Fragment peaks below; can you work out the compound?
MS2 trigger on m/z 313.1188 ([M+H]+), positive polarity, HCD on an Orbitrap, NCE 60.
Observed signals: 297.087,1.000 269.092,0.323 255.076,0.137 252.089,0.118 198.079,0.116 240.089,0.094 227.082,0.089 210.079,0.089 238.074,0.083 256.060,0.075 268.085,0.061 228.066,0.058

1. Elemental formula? C17H16N2O4
2. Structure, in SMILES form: COc1ccc(-c2nc3ccc(NC(C)=O)cc3o2)cc1OC
